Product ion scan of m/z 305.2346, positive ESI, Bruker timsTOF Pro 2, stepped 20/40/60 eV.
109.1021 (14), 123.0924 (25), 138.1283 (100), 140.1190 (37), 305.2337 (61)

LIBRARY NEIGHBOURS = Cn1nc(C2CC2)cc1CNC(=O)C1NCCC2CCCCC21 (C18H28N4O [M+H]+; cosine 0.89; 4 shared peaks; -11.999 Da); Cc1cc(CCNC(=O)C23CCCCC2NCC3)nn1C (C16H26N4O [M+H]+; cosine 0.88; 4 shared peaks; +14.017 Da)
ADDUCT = [M+H]+
FORMULA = C17H28N4O
GROUPS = amide; secondary amine; piperidine; pyrazole
SMILES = Cc1cc(CCNC(=O)C2NCCC3CCCCC32)nn1C
